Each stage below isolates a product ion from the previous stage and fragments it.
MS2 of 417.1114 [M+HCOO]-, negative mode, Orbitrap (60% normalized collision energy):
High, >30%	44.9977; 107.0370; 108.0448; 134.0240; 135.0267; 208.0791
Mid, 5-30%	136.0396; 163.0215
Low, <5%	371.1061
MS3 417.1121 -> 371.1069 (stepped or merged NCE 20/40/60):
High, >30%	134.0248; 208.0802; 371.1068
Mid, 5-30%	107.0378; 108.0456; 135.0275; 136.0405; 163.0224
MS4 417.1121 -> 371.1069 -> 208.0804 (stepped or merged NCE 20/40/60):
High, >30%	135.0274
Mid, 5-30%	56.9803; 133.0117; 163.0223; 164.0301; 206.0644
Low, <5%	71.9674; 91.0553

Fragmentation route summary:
C20H21N2O6S- -(CH2O2)-> C19H19N2O4S- -(C8H5NO3)-> C11H14NOS-
Determine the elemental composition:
C19H20N2O4S
What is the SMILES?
CN(C)C(=O)c1cc2c(s1)CCC(C(=O)Nc1ccc3c(c1)OCO3)C2
Identified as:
N5-(2H-1,3-BENZODIOXOL-5-YL)-N2,N2-DIMETHYL-4,5,6,7-TETRAHYDRO-1-BENZOTHIOPHENE-2,5-DICARBOXAMIDE
